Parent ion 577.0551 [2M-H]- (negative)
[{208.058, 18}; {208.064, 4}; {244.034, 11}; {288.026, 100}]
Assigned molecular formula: C12H10ClF2NO3. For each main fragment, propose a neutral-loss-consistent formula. 244.034 C11H9ClF2NO-, 208.058 C11H8F2NO-. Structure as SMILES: CC1(C(=O)Nc2ccc(Cl)c(C(=O)O)c2)CC1(F)F. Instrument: Bruker timsTOF Pro 2. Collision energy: 20/40/60 eV combined. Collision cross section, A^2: 222.8.
